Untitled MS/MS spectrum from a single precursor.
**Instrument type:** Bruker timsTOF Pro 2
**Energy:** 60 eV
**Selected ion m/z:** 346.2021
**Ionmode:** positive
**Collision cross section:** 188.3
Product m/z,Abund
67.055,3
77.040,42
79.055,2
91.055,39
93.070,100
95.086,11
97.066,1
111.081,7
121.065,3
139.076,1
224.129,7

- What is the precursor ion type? [M+H]+
- Formula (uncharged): C20H27NO4
- Structure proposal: Cc1cccc(C)c1OCC(C)NC(=O)C12CCC(C(=O)O)(CC1)C2
